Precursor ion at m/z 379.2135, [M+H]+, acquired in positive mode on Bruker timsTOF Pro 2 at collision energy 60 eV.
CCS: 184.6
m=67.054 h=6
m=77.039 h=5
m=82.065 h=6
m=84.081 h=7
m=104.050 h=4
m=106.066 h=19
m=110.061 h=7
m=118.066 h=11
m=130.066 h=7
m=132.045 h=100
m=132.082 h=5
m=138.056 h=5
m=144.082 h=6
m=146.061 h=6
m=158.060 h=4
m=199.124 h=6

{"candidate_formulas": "C15H31F4N2O2P (+0.8 ppm), C22H26N4O2 (+1.7 ppm), C18H22N10 (+8.8 ppm); 52 CHNOPSFCl formulas within 10 ppm", "formula": "C22H26N4O2", "fragments": "132.045 C8H6NO+; 118.066 C8H8N+; 106.066 C7H8N+", "diagnostic_ions": "84.081 = tetrahydropyridinium (piperidine type); 77.039 = phenyl", "name": "N4-{2-[(2,3-dihydro-1H-indol-1-yl)methyl]phenyl}piperidine-1,4-dicarboxamide", "smiles": "NC(=O)N1CCC(C(=O)Nc2ccccc2CN2CCc3ccccc32)CC1"}
